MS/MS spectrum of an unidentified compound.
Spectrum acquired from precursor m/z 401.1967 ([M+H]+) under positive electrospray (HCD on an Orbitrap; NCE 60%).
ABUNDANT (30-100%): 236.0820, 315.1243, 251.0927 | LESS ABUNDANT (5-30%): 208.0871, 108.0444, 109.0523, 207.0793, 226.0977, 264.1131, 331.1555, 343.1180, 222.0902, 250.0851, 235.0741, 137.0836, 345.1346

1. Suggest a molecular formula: C24H24N4O2
2. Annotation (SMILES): CCOc1ccc(Nc2nc3ccccc3nc2Nc2ccc(OCC)cc2)cc1
